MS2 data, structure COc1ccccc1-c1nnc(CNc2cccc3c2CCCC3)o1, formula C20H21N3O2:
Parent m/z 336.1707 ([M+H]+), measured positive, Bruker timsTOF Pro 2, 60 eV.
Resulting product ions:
135.0447 100
145.0891 84 C10H11N+
144.0812 49 C10H10N+
130.0657 35 C9H8N+
160.1127 29 C11H14N+
118.0657 17 C8H8N+
77.0391 16 C6H5+
91.0544 5 C7H7+
132.0808 5 C9H10N+
177.0663 4 C9H9N2O2+
79.0546 3 C6H7+
92.0261 3
117.0574 3 C8H7N+
128.0622 3 C10H8+
143.0736 3 C10H9N+
158.0967 3 C11H12N+
120.0812 3 C8H10N+
129.0698 2 C10H9+
107.0499 2 C7H7O+
120.0208 2
Ion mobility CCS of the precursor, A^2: 182.7
